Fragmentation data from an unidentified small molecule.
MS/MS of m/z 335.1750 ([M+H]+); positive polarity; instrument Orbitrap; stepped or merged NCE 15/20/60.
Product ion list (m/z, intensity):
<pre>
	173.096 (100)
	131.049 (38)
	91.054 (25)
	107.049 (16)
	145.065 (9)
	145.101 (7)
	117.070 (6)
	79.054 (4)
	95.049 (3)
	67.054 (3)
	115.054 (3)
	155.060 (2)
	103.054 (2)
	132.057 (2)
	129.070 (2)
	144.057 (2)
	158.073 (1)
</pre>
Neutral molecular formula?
C21H22N2O2
Identify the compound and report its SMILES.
N#Cc1ccc(OCCNC2CC3(CCC3)Oc3ccccc32)cc1
